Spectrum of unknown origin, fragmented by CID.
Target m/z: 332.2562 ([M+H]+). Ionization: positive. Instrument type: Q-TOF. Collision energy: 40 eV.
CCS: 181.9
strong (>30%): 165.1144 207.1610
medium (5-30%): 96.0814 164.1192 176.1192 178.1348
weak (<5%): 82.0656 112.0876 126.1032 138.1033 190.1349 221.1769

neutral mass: 331.2484
precursor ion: C17H30N7+
fragments: 207.1610 C11H19N4+, 165.1144 C8H13N4+, 164.1192 C9H14N3+
formula: C17H29N7
rdbe: 7
groups: tertiary amine; piperidine
smiles: CC(C)c1nc(C2CCCCN2Cc2ncnn2C(C)(C)C)n[nH]1
